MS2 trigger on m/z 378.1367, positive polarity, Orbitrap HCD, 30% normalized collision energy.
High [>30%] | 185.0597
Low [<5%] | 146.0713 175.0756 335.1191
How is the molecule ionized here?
[M+H]+
Neutral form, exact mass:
377.1288
Molecular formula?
C20H16FN5O2
What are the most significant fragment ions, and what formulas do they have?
185.0597 C12H9O2+
functional_groups:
amide, methoxy, benzene ring, aryl fluoride
Annotation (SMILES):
COc1ccc(C(=O)Nc2ccc(F)c(-n3nnnc3C)c2)c2ccccc12
